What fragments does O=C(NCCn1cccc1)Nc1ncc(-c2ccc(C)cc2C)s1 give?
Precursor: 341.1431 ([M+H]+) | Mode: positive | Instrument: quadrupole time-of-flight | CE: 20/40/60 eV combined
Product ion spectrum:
+++ (> 30 %):
231.060 [C12H11N2OS+]
++ (5–30 %):
148.035,130.076
+ (≤ 5 %):
111.092 [C6H11N2+],129.071,163.058,205.080 [C11H13N2S+],144.082,85.970
